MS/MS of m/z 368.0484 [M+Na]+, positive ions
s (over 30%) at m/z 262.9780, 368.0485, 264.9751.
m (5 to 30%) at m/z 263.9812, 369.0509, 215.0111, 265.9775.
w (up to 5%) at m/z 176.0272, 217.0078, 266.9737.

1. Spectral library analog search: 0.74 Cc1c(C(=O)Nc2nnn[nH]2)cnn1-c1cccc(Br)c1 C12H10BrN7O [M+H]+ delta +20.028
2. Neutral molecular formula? C18H16ClNO2S
3. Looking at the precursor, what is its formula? C18H16ClNNaO2S+
4. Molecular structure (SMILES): Cc1ccc(CS(=O)Cc2coc(-c3ccccc3Cl)n2)cc1
5. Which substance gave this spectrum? 2-(2-chlorophenyl)-4-{[(4-methylphenyl)methanesulfinyl]methyl}-1,3-oxazole
6. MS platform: Bruker timsTOF Pro 2
7. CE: 20 eV
8. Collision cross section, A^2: 177.7
